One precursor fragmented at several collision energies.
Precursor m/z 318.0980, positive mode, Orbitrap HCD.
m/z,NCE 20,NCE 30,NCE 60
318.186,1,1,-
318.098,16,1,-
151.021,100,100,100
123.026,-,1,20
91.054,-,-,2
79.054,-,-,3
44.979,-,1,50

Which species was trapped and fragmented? [M+H]+
Chemical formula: C17H19NOS2
Translate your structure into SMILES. CSc1ccccc1C(=O)N1CCC(c2cccs2)CC1
